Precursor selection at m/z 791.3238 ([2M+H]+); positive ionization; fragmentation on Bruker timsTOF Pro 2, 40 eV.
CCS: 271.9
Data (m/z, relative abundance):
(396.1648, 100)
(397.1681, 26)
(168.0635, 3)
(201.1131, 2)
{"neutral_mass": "395.1569", "formula": "C18H20F3N5O2", "smiles": "C1c2nnc(-c3ccccc3)n2CCN1C(=O)C1COCCN1CC(F)(F)F"}
